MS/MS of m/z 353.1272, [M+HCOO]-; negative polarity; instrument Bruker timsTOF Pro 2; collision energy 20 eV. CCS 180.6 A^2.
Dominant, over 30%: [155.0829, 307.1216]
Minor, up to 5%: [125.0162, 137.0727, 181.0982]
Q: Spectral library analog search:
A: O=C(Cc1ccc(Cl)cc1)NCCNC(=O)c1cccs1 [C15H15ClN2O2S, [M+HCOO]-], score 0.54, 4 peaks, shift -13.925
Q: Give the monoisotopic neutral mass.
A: 308.1292
Q: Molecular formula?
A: C16H21ClN2O2
Q: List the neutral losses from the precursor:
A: CH2O2 (formic acid from the adduct) to 307.1216
Q: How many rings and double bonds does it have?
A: 7
Q: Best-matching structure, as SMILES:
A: CC(Cc1ccccc1Cl)NC(=O)CNC(=O)C1CC1C
